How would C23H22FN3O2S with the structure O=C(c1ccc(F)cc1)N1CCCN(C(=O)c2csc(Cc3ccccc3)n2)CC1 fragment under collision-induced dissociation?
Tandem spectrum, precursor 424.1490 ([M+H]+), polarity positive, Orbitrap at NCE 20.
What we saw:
123.0240, 463 "C7H4FO+" / 220.0429, 109 / 256.0901, 135 "C14H14N3S+" / 284.1218, 38 "C16H18N3S+" / 300.1166, 21 "C16H18N3OS+" / 424.1488, 1000 "C23H23FN3O2S+"
